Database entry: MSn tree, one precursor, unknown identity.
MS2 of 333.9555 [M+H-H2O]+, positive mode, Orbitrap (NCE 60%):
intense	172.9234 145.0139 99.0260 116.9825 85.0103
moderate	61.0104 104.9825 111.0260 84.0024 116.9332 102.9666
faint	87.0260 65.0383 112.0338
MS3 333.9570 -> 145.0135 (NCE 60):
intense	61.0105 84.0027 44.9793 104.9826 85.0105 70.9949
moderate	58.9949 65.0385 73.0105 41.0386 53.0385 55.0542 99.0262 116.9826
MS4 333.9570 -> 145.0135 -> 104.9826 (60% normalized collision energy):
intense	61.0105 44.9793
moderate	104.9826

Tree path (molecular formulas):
C11H13BrNO2S2+ -(C5H4BrNO2)-> C6H9S2+ -(C3H4)-> C3H5S2+
Formula: C11H14BrNO3S2. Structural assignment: O=C(NCC1(O)CSCCSC1)c1ccc(Br)o1.
